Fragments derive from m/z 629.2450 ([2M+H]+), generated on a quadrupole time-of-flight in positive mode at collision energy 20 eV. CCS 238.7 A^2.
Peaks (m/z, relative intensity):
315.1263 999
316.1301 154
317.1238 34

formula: C18H19ClN2O
